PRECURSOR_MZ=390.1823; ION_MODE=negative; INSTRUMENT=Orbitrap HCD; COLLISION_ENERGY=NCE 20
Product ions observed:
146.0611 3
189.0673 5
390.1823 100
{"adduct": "[M-H]-", "candidate_formulas": "C23H25N3O3 (0.0 ppm), C15H26F5N3O3 (+0.4 ppm), C16H25N9OS (-1.8 ppm), C17H26N7O2P (+2.6 ppm), C11H28F2N7O4P (-3.2 ppm); 37 CHNOPSFCl formulas within 5 ppm", "formula": "C23H25N3O3", "smiles": "O=C(Cc1ccc2c(c1)NC(=O)C2)NC1CCN(C(=O)c2ccc(C)cc2)CC1"}
